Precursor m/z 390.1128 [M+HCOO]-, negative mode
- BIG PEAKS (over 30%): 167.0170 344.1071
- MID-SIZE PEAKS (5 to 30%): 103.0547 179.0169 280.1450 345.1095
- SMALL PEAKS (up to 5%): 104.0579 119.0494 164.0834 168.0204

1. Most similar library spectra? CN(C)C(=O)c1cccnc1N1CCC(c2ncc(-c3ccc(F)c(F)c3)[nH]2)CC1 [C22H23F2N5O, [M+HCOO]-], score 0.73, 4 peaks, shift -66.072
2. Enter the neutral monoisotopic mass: 345.1147
3. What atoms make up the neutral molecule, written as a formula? C17H19N3O3S
4. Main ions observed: 344.1071 C17H18N3O3S-; 280.1450 C17H18N3O-; 179.0169 C9H7O2S-; 167.0170 C8H7O2S-; 103.0547 C8H7-
5. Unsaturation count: 10
6. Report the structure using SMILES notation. Cn1cc(C(=O)NCC2CS(=O)(=O)c3ccccc32)c(C2CC2)n1
7. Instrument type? Bruker timsTOF Pro 2
8. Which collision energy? stepped 20/40/60 eV
9. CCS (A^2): 206.7
